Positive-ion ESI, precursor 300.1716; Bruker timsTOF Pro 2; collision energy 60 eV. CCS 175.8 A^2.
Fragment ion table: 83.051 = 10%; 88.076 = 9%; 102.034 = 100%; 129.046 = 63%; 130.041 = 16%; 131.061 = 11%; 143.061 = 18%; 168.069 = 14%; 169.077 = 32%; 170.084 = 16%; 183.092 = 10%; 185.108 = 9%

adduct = [M+H]+
formula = C17H21N3O2
smiles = CC1CN(c2ccc(C#N)cc2)CC1C(=O)N1CCOCC1
